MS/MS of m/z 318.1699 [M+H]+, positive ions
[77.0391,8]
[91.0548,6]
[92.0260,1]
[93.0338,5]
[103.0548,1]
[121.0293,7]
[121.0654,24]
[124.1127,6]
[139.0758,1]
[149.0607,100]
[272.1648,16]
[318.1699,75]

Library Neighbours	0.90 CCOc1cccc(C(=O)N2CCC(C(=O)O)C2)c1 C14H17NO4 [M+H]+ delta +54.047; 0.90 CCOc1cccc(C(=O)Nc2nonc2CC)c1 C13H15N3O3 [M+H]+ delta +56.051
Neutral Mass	317.1627
Candidate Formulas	C18H23NO4 (-0.3 ppm), C19H19N5 (-4.5 ppm), C11H20FN7O3 (+4.6 ppm), C9H22F3N7S (+5.3 ppm); 26 CHNOPSFCl formulas within 10 ppm
Formula	C18H23NO4
Fragments	272.1648 C17H22NO2+, 149.0607 C9H9O2+, 124.1127 C8H14N+, 121.0654 C8H9O+, 121.0293 C7H5O2+, 93.0338 C6H5O+, 91.0548 C7H7+, 77.0391 C6H5+
Neutral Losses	CH2O2 (formic acid (or H2O + CO)) to 272.1648
Diagnostic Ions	77.0391 = phenyl
Smiles	CCOc1cccc(C(=O)N2CC3CCCCC3(C(=O)O)C2)c1
Instrument	Bruker timsTOF Pro 2
Collision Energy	stepped 20/40/60 eV
Ccs	177.9
